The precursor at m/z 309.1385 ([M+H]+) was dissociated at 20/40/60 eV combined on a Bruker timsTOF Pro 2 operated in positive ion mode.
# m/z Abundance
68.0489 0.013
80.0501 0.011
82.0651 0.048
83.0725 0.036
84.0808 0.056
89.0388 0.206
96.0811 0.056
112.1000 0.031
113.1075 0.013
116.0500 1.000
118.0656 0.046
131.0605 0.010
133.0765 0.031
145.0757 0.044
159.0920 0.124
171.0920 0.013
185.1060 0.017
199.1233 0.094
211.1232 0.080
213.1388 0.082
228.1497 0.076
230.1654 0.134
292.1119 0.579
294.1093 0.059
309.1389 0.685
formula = C14H20N4O2S
smiles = N#Cc1ccccc1CN1CCCC(CNS(N)(=O)=O)C1
